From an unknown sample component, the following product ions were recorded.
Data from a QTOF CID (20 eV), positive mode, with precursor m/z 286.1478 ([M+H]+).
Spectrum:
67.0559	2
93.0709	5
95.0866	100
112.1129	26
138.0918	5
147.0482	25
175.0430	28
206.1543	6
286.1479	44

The [M+H]+ assignment implies a neutral mass of 286.1478 - 1.0073 = 285.1405 Da.
Accurate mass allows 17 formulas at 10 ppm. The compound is C14H23NO3S (+2.3 ppm, 4 rings plus double bonds).
Interpretation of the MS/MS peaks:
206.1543 C13H20NO+, loss of CH4O2S
175.0430 C7H11O3S+, loss of C7H13N
147.0482 C6H11O2S+, loss of C8H13NO
138.0918 C8H12NO+, loss of C6H12O2S
112.1129 C7H14N+, loss of C7H10O3S
95.0866 C7H11+, loss of C7H13NO3S
93.0709 C7H9+, loss of C7H15NO3S
Suggested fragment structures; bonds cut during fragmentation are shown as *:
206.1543 *CC1(CC(=O)NC(C2CC2)C2CC2)CC1
175.0430 *C(=O)CC1(CS(C)(=O)=O)CC1
147.0482 *CC1(CS(C)(=O)=O)CC1
138.0918 *C(=O)NC(C1CC1)C1CC1
Final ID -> CS(=O)(=O)CC1(CC(=O)NC(C2CC2)C2CC2)CC1 | C14H23NO3S
